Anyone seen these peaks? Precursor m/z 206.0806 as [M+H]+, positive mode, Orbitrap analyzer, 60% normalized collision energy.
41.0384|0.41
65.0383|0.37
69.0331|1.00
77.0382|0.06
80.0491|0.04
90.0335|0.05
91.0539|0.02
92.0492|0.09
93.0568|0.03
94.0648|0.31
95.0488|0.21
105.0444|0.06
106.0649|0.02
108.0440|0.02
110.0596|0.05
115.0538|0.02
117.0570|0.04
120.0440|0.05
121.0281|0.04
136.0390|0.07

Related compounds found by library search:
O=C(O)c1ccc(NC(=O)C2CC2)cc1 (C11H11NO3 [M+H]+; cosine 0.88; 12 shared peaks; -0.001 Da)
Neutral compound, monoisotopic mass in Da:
205.0739
Deduce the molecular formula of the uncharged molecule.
C11H11NO3
Annotated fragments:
94.0648 C6H8N+; 69.0331 C4H5O+; 41.0384 C3H5+
Which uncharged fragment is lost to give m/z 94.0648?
C5H4O3
What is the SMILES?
C1(C(=O)Nc2cccc(C(=O)O)c2)CC1
